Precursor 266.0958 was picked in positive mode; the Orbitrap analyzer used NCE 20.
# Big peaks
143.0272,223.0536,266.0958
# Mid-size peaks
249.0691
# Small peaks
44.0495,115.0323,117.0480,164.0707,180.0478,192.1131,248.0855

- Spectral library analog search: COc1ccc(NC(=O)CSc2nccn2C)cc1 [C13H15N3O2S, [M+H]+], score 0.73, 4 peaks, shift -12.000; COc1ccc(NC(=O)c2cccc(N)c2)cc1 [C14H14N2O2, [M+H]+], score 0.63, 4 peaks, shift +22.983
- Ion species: [M+H]+
- Possible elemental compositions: C12H15N3O2S (+0.1 ppm), C10H17FNO4P (+2.3 ppm), C9H13F2N3O4 (+4.2 ppm); 10 CHNOPSFCl formulas within 5 ppm
- Determine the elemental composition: C12H15N3O2S
- Molecular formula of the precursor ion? C12H16N3O2S+
- Assign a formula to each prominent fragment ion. 249.0691 C12H13N2O2S+, 223.0536 C10H11N2O2S+, 143.0272 C5H7N2OS+, 117.0480 C4H9N2S+
- Which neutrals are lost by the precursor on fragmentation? H3N (ammonia) to 249.0691
- Structure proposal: COc1ccc(NC(=O)CSC2=NCCN2)cc1
